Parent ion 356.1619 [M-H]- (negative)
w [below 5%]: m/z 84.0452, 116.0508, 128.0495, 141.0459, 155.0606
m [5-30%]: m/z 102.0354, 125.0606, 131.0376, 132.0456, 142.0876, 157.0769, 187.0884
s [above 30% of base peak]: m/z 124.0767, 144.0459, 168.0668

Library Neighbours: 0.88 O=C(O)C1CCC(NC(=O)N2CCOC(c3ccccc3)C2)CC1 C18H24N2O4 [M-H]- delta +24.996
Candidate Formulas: C19H23N3O4 (+0.9 ppm), C17H28NO5P (-3.7 ppm), C17H28FN3S2 (-4.7 ppm), C15H19N9O2 (+8.4 ppm); 55 CHNOPSFCl formulas within 10 ppm
Formula: C19H23N3O4
Precursor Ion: C19H22N3O4-
Fragments: 168.0668 C8H10NO3-, 157.0769 C10H9N2-, 144.0459 C9H6NO-, 142.0876 C7H12NO2-, 124.0767 C7H10NO-
Smiles: N#Cc1cccc(C2CN(C(=O)NC3CCC(C(=O)O)CC3)CCO2)c1
Instrument: Bruker timsTOF Pro 2
Collision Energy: 40 eV
Ccs: 185.6
